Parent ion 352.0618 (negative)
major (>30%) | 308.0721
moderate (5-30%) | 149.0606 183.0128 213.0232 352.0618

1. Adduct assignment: [M-H]-
2. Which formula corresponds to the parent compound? C14H15N3O6S
3. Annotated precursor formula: C14H14N3O6S-
4. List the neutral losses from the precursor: CO2 (carbon dioxide) to 308.0721
5. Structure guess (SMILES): Cn1ncc(NS(=O)(=O)c2ccc3c(c2)OCCCO3)c1C(=O)O
6. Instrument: Bruker timsTOF Pro 2
7. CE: stepped 20/40/60 eV
8. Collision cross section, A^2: 165.7
